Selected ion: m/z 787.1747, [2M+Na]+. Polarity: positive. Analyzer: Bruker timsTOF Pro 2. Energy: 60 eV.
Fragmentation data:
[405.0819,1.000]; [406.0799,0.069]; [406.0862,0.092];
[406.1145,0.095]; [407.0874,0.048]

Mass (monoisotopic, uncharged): 382.0922
Parent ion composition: C38H36N8NaO2S4+
What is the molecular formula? C19H18N4OS2
What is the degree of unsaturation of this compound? 13
Substructure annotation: amide, thioether, benzene ring, thiazole, pyrimidine
So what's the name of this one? 8-methyl-5-[4-methyl-2-(pyrimidin-2-yl)-1,3-thiazole-5-carbonyl]-2,3,4,5-tetrahydro-1,5-benzothiazepine
What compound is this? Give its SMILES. Cc1ccc2c(c1)SCCCN2C(=O)c1sc(-c2ncccn2)nc1C
